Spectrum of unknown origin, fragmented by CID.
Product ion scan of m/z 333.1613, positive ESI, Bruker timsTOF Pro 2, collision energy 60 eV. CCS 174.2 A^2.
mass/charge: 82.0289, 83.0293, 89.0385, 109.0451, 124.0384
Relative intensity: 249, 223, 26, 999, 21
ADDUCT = [M+H]+
FORMULA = C18H21FN2O3
SMILES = Cc1noc(C)c1C(=O)N(Cc1cccc(F)c1)CC1CCCO1
NAME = N-[(3-fluorophenyl)methyl]-3,5-dimethyl-N-[(oxolan-2-yl)methyl]-1,2-oxazole-4-carboxamide
